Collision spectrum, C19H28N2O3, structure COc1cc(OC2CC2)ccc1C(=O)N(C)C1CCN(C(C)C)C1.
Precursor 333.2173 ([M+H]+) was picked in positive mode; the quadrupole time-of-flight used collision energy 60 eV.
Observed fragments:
m/z | height | annotation
77.0394 | 20 | C6H5+
91.0549 | 13 | C7H7+
103.0548 | 52 | C8H7+
105.0704 | 15 | C8H9+
108.0214 | 17 | 
135.0808 | 12 | C9H11O+
149.0601 | 13 | C9H9O2+
151.0394 | 100 | C8H7O3+
CCS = 186.7
